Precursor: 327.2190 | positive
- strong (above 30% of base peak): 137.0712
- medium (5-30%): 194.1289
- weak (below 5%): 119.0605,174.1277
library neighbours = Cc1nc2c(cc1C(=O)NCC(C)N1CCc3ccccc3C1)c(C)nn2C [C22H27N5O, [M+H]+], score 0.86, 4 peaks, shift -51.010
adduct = [M+H]+
formula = C19H26N4O
fragments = 194.1289 C10H16N3O+; 174.1277 C12H16N+; 137.0712 C7H9N2O+
smiles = CC(C)c1[nH]ncc1C(=O)NCC(C)N1CCc2ccccc2C1
instrument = Bruker timsTOF Pro 2
collision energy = 40 eV
